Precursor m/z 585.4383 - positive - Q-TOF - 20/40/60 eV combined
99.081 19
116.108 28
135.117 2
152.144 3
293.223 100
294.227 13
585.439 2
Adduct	[2M+H]+
Neutral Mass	292.2151
Formula	C17H28N2O2
Smiles	O=C(NCC1CCOCC1)NC1CC2CC1C1CCCC21
